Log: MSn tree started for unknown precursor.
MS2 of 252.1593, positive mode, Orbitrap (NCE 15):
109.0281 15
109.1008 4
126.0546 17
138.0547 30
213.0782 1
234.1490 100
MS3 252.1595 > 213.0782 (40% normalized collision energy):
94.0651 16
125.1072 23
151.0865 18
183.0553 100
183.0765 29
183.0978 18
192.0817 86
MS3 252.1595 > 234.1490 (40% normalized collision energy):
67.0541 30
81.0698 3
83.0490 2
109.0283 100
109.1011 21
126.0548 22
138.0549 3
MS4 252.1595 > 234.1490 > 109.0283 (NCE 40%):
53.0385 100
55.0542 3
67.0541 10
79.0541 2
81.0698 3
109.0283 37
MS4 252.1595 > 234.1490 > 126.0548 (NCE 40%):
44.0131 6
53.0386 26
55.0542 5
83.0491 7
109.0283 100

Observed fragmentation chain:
C14H22NO3+ -(CH11O)-> C13H11NO2+
C14H22NO3+ -(H2O)-> C14H20NO2+ -(C8H15N)-> C6H5O2+
C14H22NO3+ -(H2O)-> C14H20NO2+ -(C8H12)-> C6H8NO2+
adduct: [M+H]+
formula: C14H21NO3
smiles: C1CCCC(O)(CNC(=O)c2ccc(C)o2)CC1
